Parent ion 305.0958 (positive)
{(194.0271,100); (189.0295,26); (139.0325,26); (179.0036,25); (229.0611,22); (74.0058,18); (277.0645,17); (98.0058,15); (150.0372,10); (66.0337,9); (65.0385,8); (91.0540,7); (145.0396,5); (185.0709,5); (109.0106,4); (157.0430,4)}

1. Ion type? [M+H]+
2. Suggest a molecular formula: C15H16N2O3S
3. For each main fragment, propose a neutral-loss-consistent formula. 277.0645 C13H13N2O3S+, 229.0611 C12H9N2O3+, 139.0325 C6H7N2S+
4. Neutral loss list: C2H4 (ethylene) to 277.0645
5. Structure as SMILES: CCOC(=O)c1ccc(Oc2cc(C)nc(SC)n2)cc1
6. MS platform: Orbitrap ID-X
7. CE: 60% (normalized)
